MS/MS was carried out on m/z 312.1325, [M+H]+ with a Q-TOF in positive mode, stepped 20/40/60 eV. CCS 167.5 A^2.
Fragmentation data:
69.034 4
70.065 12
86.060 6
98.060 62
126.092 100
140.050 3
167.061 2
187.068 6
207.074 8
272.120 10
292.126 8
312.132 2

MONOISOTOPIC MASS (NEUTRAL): 311.1245. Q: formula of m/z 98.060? C5H8NO+. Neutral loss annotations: FH (hydrogen fluoride) to 292.126. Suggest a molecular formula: C15H16F3N3O. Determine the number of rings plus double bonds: 8. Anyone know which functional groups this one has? lactam; aniline nitrogen; nitrile; benzene ring; trifluoromethyl. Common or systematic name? 3-{[3-(2-oxopyrrolidin-1-yl)propyl]amino}-4-(trifluoromethyl)benzonitrile. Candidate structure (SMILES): N#Cc1ccc(C(F)(F)F)c(NCCCN2CCCC2=O)c1.
